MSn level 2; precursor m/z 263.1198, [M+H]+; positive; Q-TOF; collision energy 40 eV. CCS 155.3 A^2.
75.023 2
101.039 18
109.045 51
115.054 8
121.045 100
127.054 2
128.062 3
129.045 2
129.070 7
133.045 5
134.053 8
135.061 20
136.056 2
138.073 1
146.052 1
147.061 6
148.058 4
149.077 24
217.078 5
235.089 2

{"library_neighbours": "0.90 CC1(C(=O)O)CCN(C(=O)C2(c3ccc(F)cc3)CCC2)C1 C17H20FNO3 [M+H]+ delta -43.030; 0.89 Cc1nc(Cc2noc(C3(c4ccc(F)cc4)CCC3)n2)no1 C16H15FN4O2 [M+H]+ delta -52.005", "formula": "C14H15FN2O2", "precursor_ion": "C14H16FN2O2+", "rdbe": "8", "groups": "alcohol; benzene ring; aryl fluoride", "smiles": "OCCc1noc(C2(c3cccc(F)c3)CCC2)n1"}
